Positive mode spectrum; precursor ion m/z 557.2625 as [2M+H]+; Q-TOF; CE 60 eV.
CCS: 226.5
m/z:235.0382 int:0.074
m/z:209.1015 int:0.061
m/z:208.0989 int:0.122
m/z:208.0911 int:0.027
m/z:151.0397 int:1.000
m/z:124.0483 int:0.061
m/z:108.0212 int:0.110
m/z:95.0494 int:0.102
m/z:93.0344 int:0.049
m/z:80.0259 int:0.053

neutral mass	278.1267
formula	C14H18N2O4
precursor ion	C28H37N4O8+
fragments	208.0989 C11H14NO3+, 151.0397 C8H7O3+, 95.0494 C6H7O+
smiles	COc1ccc(O)cc1C(=O)N1CCCNC(=O)C1C
